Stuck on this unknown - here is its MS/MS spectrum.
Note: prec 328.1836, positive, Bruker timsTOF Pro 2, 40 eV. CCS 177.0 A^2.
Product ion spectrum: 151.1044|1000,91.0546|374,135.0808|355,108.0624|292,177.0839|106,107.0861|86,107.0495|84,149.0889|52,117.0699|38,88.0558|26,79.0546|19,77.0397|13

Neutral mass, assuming [M+H]+: 328.1836 - 1.0073 = 327.1763 Da.
Taking C16H23F2N3O2 from the 29 candidates at 10 ppm (+1.5 ppm error, RDBE 6).
How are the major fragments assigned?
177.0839 C7H11F2N2O+, loss of C9H13NO
151.1044 C6H13F2N2+, loss of C10H11NO2
135.0808 C9H11O+, loss of C7H13F2N3O
108.0624 C4H8F2N+, loss of C12H16N2O2
91.0546 C7H7+, loss of C9H17F2N3O2; benzyl/tropylium
Proposed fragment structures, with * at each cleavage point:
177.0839 *C(=O)N1CCN(CC(F)F)CC1
151.1044 *N1CCN(CC(F)F)CC1
135.0808 *Cc1ccccc1OCC
91.0546 *Cc1ccccc1*
Top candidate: 4-(2,2-difluoroethyl)-N-[(2-ethoxyphenyl)methyl]piperazine-1-carboxamide, C16H23F2N3O2, SMILES CCOc1ccccc1CNC(=O)N1CCN(CC(F)F)CC1
